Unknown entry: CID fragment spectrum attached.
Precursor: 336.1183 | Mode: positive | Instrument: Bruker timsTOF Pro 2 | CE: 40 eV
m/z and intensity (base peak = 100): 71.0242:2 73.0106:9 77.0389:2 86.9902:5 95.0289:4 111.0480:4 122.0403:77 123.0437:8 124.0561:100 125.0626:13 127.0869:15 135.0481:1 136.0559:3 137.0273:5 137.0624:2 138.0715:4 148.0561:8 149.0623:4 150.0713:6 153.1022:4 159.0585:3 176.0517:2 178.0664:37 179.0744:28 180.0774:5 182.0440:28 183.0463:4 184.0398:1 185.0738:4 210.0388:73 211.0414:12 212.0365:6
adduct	[M+H]+
formula	C16H18FN3O2S
smiles	C1(Sc2nnc(C(C)(C)C)o2)CCN(c2ccccc2F)C1=O
